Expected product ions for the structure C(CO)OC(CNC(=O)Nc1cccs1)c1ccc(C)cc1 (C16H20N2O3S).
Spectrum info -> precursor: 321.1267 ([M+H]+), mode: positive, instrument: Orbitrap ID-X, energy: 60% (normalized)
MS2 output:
abundant, over 30% | 100.0216 117.0700 134.0967
less abundant, 5 to 30% | 67.0416 91.0543 105.0700 115.0544 119.0731
